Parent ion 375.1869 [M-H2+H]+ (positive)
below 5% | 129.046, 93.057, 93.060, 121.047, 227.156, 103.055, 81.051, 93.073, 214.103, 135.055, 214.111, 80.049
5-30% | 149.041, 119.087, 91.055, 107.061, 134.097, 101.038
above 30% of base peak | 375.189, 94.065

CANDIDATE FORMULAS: C24H25FN2O (+0.5 ppm), C23H30ClFO (-4.4 ppm), C10H30FN8O2PS (+5.0 ppm), C11H27F3N8OS (-7.4 ppm), C15H28F4N2O4 (-8.6 ppm); 63 CHNOPSFCl formulas within 10 ppm
FORMULA: C24H25FN2O
FRAGMENTS: 149.041 C9H6FO+; 134.097 C9H12N+; 101.038 C8H5+; 94.065 C6H8N+; 93.057 C6H7N+
GROUPS: amide, benzene ring, pyridine, aryl fluoride
SMILES: CCc1ccc(CN(Cc2cccnc2)C(=O)CCc2ccccc2F)cc1
INSTRUMENT: Bruker timsTOF Pro 2
COLLISION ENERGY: 20/40/60 eV combined
CCS: 198.1
